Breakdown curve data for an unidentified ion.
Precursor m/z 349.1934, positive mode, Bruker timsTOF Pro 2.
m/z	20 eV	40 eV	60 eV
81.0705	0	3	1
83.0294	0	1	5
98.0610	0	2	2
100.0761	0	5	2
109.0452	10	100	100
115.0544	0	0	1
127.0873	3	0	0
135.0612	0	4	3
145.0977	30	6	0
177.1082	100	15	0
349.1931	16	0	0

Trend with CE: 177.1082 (C12H14F+) dominant early, 109.0452 (C7H6F+) dominant late.
Which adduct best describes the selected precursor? [M+H]+
Propose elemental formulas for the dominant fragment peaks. 177.1082 C12H14F+, 145.0977 C6H13N2O2+, 109.0452 C7H6F+
Elemental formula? C19H25FN2O3
What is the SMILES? NC(=O)C1(O)CCN(C(=O)C2(c3ccc(F)cc3)CCCCC2)CC1
